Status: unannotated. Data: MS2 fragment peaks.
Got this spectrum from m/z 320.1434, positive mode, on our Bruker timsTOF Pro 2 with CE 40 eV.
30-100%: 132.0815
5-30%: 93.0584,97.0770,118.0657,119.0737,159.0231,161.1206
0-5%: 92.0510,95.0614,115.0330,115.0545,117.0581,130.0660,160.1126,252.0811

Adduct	[M+H]+
Formula	C16H21N3O2S
Smiles	Cc1nc(S(=O)(=O)N(c2ccccc2)C2CCCC2)cn1C
